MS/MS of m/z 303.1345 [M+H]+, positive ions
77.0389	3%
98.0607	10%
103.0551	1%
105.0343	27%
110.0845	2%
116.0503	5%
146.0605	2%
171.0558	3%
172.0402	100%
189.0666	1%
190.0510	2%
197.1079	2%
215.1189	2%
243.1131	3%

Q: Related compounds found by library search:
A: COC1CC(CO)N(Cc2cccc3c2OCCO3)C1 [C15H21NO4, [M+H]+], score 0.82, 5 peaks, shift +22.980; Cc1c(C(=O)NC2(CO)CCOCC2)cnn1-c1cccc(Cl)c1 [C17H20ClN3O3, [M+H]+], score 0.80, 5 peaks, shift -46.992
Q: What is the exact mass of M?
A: 302.1267
Q: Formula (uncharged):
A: C16H18N2O4
Q: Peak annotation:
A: 172.0402 C10H6NO2+; 116.0503 C8H6N+; 98.0607 C5H8NO+
Q: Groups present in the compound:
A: ester, amide, methoxy, benzene ring
Q: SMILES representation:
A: CCC(C)(NC(=O)c1cc(-c2ccccc2)on1)C(=O)OC
Q: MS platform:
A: Bruker timsTOF Pro 2
Q: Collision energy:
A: 40 eV
Q: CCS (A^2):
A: 171.4
